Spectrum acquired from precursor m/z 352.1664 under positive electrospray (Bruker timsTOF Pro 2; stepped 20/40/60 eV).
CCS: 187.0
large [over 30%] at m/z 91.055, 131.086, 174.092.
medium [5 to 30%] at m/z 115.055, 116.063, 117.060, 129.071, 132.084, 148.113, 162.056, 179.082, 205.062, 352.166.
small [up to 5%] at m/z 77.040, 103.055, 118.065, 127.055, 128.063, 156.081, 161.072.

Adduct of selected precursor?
[M+H]+
What's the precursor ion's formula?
C20H22N3O3+
Diagnostic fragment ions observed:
91.055 = benzyl/tropylium
Write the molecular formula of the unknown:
C20H21N3O3
Can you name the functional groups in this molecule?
urea; benzene ring
Structure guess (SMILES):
CC1c2ccccc2CCN1C(=O)NCCn1c(=O)oc2ccccc21
